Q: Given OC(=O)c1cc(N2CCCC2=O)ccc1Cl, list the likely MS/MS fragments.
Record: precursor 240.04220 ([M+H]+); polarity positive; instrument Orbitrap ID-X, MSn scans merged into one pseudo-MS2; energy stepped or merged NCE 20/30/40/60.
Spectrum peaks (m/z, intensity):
69.03341|4.1,
75.02290|10.5,
98.99959|7.8,
103.05421|5.2,
104.04943|10.2,
115.05424|6.3,
117.05730|11.7,
130.06512|18.8,
131.07295|10.0,
138.01051|22.7,
139.01833|19.4,
166.00551|24.6,
194.03678|59.0,
212.04739|16.3,
222.03176|100.0,
240.04245|7.1
